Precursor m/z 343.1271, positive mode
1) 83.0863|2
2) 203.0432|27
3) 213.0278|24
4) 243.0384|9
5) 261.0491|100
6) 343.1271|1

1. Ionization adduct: [M+H]+
2. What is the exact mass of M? 342.1191
3. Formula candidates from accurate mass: C17H21F2O3P (+0.5 ppm), C16H17F3N2O3 (+2.0 ppm), C10H22N4O7S (-3.2 ppm), C20H20FO2P (+3.9 ppm), C15H23N2O3PS (+9.1 ppm); 78 CHNOPSFCl formulas within 10 ppm
4. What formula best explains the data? C16H17F3N2O3
5. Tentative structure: O=C(COC1CCCCC1)Nc1cccc2oc(C(F)(F)F)nc12
6. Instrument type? Bruker timsTOF Pro 2
7. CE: 20 eV
8. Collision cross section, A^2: 176.8
